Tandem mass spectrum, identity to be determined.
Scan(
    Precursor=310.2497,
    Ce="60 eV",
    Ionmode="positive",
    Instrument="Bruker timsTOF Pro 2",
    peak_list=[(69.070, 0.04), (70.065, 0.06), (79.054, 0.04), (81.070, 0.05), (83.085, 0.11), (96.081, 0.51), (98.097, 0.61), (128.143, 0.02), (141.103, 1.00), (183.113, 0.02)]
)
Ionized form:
[M+H]+
Neutral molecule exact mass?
309.2416
Ion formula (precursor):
C17H32N3O2+
Fragmentation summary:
141.103 C7H13N2O+; 98.097 C6H12N+; 96.081 C6H10N+; 83.085 C6H11+; 70.065 C4H8N+
What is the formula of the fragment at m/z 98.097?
C6H12N+
Proposed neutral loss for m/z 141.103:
C10H19NO
Which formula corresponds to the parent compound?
C17H31N3O2
RDBE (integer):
4
Detected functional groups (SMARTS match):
amide; urea; piperidine
2D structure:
CCN(C(=O)NCC1CCCN(C(C)=O)C1)C1CC(C)(C)C1
Exam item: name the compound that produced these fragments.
1-[(1-acetylpiperidin-3-yl)methyl]-3-(3,3-dimethylcyclobutyl)-3-ethylurea
